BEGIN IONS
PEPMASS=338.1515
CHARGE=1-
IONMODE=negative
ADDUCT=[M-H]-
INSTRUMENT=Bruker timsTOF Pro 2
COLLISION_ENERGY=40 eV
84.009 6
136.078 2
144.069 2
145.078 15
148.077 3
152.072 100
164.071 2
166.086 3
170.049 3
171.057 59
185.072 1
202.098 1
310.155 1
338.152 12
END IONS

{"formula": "C19H21N3O3", "smiles": "C(=O)(CN1C(=O)C2CCCCC2C1=O)Nc1ccc2[nH]c(C)cc2c1"}
